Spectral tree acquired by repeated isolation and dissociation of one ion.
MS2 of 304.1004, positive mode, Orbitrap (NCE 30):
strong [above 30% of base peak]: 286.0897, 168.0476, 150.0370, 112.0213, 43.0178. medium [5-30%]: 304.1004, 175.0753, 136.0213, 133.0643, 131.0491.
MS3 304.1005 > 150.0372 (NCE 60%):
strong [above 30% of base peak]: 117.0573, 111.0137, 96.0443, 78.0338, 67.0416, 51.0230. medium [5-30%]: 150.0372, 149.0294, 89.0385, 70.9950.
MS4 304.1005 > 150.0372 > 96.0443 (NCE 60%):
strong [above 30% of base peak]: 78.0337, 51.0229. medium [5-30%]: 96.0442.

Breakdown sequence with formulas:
C16H18NO3S+ -(C8H10O3)-> C8H8NS+
ADDUCT	[M+H]+
FORMULA	C16H17NO3S
SMILES	OC(COc1ccc(C(C)=O)cc1)CSc1ccccn1
